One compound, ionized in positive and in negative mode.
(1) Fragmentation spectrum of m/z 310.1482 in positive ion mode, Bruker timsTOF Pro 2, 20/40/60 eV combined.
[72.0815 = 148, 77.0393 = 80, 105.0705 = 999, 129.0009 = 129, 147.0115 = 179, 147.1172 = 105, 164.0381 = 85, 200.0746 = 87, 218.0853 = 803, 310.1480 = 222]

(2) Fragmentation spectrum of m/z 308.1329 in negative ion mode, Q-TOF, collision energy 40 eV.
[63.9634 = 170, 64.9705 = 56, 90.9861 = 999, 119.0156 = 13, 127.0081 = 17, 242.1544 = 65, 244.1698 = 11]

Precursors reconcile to 309.1409 from 310.1482 as [M+H]+, 309.1402 from 308.1329 as [M-H]-.
FORMULA	C16H23NO3S
FRAGMENTS	from the [M-H]- precursor, 242.1544 C16H20NO-, 90.9861 C2H3O2S-, 63.9634 O2S-
SMILES	Cc1ccccc1C(C)(C)CNC(=O)C1CCS(=O)(=O)C1
NAME	N-[2-methyl-2-(2-methylphenyl)propyl]-1,1-dioxo-1lambda6-thiolane-3-carboxamide
